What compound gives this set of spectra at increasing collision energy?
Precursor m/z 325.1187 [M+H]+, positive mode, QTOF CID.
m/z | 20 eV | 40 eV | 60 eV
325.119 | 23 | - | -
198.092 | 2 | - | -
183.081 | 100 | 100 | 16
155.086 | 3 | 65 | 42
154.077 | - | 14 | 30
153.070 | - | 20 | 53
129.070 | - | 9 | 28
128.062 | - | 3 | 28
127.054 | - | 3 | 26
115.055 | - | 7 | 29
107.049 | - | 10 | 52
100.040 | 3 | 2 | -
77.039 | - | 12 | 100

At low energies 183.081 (C13H11O+) dominates the spectrum; 77.039 (C6H5+) does so at high energies.
1. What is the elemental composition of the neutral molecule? C18H16N2O4
2. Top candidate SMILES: Cn1oc(C(=O)NCc2ccc(Oc3ccccc3)cc2)cc1=O
